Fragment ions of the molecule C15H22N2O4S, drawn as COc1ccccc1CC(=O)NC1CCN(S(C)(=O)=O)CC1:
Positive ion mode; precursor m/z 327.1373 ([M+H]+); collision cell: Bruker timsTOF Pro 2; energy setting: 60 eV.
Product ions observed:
High: 91.0552 [C7H7+] | Mid: 121.0653 [C8H9O+] 93.0707 [C7H9+] 84.0815 [C5H10N+] | Low: 162.0590 [C6H12NO2S+] 108.0121 [C2H6NO2S+]
Collision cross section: 169.8
